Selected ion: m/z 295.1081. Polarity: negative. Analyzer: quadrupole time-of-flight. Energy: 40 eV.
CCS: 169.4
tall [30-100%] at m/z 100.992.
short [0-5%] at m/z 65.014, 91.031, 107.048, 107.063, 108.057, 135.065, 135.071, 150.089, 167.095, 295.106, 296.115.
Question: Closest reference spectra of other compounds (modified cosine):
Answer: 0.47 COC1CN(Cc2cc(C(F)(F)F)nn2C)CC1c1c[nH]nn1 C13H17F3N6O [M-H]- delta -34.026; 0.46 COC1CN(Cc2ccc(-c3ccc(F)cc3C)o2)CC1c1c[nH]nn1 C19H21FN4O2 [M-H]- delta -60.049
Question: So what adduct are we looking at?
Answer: [M-H]-
Question: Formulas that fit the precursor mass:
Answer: C12H17ClN6O (+0.5 ppm), C8H18FN6O3P (-2.8 ppm), C13H20N4S2 (+8.2 ppm), C16H21ClO3 (-8.6 ppm); 33 CHNOPSFCl formulas within 10 ppm
Question: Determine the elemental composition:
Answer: C12H17ClN6O
Question: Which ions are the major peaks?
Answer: 107.048 C7H7O-; 100.992 C3H2ClN2-
Question: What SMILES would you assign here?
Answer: COC1CN(CCn2cc(Cl)cn2)CC1c1c[nH]nn1
